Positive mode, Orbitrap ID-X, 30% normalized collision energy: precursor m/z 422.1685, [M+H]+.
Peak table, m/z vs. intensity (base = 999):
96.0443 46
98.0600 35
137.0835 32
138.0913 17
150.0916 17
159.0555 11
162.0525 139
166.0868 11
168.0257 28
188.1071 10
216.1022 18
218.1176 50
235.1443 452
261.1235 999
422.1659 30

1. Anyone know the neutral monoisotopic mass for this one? 421.1613
2. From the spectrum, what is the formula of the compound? C21H22F3N3O3
3. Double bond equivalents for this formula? 11
4. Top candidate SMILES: c1(NC(=O)NCC2CC(=O)N(c3ccc(OCC)cc3)C2)ccc(C(F)(F)F)cc1
